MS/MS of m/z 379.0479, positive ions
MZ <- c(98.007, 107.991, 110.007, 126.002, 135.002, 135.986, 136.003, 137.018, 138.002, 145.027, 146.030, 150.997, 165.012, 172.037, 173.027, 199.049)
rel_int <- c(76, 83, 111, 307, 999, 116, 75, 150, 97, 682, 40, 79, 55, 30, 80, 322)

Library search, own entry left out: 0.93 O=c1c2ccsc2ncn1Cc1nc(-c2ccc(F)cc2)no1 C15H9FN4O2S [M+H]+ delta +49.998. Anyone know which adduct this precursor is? [M+H]+. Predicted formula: C16H9F3N4O2S. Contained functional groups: benzene ring, thiophene, pyrimidine, trifluoromethyl. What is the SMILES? O=c1c2ccsc2ncn1Cc1nc(-c2ccc(C(F)(F)F)cc2)no1. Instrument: Bruker timsTOF Pro 2. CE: 60 eV. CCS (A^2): 189.3.
